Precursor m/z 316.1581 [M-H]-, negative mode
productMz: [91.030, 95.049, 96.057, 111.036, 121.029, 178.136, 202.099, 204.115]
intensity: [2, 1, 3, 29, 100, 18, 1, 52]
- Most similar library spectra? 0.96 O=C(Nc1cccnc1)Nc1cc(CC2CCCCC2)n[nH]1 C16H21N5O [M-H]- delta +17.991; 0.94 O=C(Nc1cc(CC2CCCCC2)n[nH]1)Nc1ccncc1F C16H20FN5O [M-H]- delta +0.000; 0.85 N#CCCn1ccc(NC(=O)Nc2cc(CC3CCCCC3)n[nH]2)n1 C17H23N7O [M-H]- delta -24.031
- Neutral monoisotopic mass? 317.1652
- Give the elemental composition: C16H20FN5O
- Annotate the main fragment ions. 204.115 C11H14N3O-, 121.029 C5H3N3O-, 111.036 C5H4FN2-
- Proposed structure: O=C(Nc1cncc(F)c1)Nc1cc(CC2CCCCC2)n[nH]1
- Instrument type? Bruker timsTOF Pro 2
- Which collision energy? 60 eV
- Collision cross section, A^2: 183.6
